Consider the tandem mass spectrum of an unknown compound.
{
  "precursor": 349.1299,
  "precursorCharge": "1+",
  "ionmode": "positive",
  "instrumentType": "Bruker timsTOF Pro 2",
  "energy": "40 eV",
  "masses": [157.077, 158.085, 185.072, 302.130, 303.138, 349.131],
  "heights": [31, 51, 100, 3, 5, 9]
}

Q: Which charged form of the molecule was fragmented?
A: [M+H]+
Q: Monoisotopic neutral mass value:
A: 348.1222
Q: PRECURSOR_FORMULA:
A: C19H17N4O3+
Q: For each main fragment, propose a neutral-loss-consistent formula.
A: 303.138 C19H17N3O+, 302.130 C19H16N3O+, 185.072 C11H9N2O+, 158.085 C10H10N2+, 157.077 C10H9N2+
Q: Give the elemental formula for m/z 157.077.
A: C10H9N2+
Q: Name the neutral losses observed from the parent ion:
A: NO2 (a nitro radical) to 303.138
Q: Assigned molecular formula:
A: C19H16N4O3
Q: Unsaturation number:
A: 14
Q: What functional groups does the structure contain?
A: amide; nitro; benzene ring
Q: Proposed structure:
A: Cc1nc2ccc(C(=O)N3CCc4ccc([N+](=O)[O-])cc43)cc2nc1C
Q: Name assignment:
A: 2,3-dimethyl-6-(6-nitro-2,3-dihydro-1H-indole-1-carbonyl)quinoxaline
